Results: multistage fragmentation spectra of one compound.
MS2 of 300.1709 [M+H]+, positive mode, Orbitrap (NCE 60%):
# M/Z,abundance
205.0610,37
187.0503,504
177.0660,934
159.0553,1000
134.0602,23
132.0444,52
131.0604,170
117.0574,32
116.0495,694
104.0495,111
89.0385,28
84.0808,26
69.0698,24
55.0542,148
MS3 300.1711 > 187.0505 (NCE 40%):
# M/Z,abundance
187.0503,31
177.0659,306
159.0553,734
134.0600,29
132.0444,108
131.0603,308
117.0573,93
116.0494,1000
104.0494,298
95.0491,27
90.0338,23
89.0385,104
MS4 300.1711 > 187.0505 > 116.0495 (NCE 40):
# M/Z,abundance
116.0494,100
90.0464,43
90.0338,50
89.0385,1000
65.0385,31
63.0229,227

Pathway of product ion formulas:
C17H22N3O2+ -(C7H15N)-> C10H7N2O2+ -(C2HNO2)-> C8H6N+
{"formula": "C17H21N3O2", "smiles": "CC1CCCN(C(=O)c2cccc(-n3cc[nH]c3=O)c2)CC1", "name": "1-[3-(4-methylazepane-1-carbonyl)phenyl]-2,3-dihydro-1H-imidazol-2-one"}
